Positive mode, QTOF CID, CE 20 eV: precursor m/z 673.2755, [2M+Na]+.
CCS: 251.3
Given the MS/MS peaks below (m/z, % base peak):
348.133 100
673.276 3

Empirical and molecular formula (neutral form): C18H19N3O3. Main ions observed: 348.133 C18H19N3NaO3+.
